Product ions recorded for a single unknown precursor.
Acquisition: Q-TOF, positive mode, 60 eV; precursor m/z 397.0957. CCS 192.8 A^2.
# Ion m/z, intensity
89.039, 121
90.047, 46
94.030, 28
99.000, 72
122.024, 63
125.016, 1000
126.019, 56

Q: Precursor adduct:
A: [M+H]+
Q: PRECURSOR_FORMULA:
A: C21H18ClN2O4+
Q: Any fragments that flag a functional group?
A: 125.016 = chlorobenzyl
Q: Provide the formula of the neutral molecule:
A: C21H17ClN2O4
Q: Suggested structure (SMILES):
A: c1(Cn2cc(C(=O)Nc3cccc4c3OCCO4)ccc2=O)ccccc1Cl
